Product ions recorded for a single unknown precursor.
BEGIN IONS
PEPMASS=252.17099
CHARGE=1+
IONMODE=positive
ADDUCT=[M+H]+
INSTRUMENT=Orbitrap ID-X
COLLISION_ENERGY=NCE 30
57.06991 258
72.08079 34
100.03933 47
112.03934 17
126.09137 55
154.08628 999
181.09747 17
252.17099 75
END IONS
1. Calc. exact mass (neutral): 251.1634
2. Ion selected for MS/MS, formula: C13H22N3O2+
3. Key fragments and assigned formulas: 126.09137 C7H12NO+, 72.08079 C4H10N+, 57.06991 C4H9+
4. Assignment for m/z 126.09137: C7H12NO+
5. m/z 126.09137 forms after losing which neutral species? C6H10N2O
6. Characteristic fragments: 57.06991 = butyl cation
7. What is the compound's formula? C13H21N3O2
8. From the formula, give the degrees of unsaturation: 5
9. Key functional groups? amide, pyrrolidine
10. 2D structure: CC(C)(C)c1noc(CCC(=O)N2CCCC2)n1
11. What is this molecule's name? 3-(3-tert-butyl-1,2,4-oxadiazol-5-yl)-1-(pyrrolidin-1-yl)propan-1-one
